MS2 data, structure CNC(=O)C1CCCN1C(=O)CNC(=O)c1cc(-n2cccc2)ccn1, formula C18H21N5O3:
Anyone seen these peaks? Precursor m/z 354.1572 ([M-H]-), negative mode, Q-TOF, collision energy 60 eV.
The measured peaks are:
Abundant (30-100%): 99.0552 [C4H7N2O-] 142.0403 [C8H4N3-] 155.0597 [C10H7N2-] 181.0651 | Less abundant (5-30%): 66.0349 [C4H4N-] 113.0359 [C4H5N2O2-] 114.0560 125.0711 [C6H9N2O-] 127.0879 [C6H11N2O-] 143.0614 [C9H7N2-] 153.0632 153.0689 [C7H9N2O2-] 172.0863 [C10H10N3-] 180.0577 [C11H6N3-] 212.0478 | Low abundance (0-5%): 155.0488
CCS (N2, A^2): 190.9
